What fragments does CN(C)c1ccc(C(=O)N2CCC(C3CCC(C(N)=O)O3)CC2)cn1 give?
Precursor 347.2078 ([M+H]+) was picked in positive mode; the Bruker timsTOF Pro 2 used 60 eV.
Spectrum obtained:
<peaks>
77.039,2 C6H5+
78.034,5 C5H4N+
79.042,7 C5H5N+
80.050,8 C5H6N+
92.050,5 C6H6N+
93.058,6 C6H7N+
94.066,46 C6H8N+
104.050,3 C7H6N+
106.029,2 C6H4NO+
106.054,8 C6H6N2+
121.076,14 C7H9N2+
135.056,10 C7H7N2O+
149.071,100 C8H9N2O+
151.087,8 C8H11N2O+
260.176,2 C15H22N3O+
</peaks>
CCS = 181.1
